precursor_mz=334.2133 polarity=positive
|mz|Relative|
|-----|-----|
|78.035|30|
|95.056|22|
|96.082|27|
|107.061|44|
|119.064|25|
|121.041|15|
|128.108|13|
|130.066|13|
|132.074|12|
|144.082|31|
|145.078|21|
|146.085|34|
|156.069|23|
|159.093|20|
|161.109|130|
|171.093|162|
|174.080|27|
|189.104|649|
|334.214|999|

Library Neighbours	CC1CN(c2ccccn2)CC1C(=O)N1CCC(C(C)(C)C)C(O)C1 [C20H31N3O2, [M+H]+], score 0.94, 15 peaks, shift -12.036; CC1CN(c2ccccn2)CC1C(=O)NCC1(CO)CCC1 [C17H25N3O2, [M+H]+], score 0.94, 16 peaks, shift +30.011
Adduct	[M+H]+
Formula	C18H27N3O3
Smiles	COCC1(O)CCN(C(=O)C2CN(c3ccccn3)CC2C)CC1
Instrument	Bruker timsTOF Pro 2
Collision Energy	20/40/60 eV combined
Ccs	181.8
